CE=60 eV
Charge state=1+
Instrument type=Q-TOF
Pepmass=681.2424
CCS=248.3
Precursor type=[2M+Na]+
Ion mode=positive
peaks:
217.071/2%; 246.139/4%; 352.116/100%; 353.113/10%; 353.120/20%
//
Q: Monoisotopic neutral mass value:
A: 329.1263
Q: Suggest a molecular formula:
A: C18H19NO5
Q: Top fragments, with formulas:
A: 352.116 C18H19NNaO5+
